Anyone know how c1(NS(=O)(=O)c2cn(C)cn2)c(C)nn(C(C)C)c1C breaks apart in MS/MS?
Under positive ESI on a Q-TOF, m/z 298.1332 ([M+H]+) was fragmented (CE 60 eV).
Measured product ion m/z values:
strong (>30%): 101.018 [C3H5N2S+] 110.072 [C5H8N3+] 111.080 129.012 [C4H5N2OS+] 138.103 [C7H12N3+]
medium (5-30%): 70.054 97.077 [C5H9N2+] 121.076 [C7H9N2+]
